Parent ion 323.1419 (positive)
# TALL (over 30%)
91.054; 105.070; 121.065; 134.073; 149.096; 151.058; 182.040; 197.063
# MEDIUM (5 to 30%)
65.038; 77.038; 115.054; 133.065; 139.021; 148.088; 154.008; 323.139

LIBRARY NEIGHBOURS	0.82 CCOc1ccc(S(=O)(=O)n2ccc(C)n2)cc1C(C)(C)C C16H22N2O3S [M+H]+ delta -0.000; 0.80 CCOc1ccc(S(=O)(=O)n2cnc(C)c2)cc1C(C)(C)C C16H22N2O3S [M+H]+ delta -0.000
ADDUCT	[M+H]+
NEUTRAL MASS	322.1351
CANDIDATE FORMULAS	C16H22N2O3S (-1.5 ppm), C9H16F6N6 (+1.7 ppm), C14H16F2N6O (-2.3 ppm), C17H23O4P (+3.8 ppm), C16H20ClFN4 (-4.4 ppm); 22 CHNOPSFCl formulas within 5 ppm
FORMULA	C16H22N2O3S
FRAGMENTS	197.063 C10H13O2S+; 182.040 C9H10O2S+; 121.065 C8H9O+
DIAGNOSTIC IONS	77.038 = phenyl
SMILES	CCOc1ccc(C(C)(C)C)cc1S(=O)(=O)n1ccc(C)n1
INSTRUMENT	Orbitrap ID-X, MSn scans merged into one pseudo-MS2
COLLISION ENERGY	stepped or merged NCE 20/30/40/60
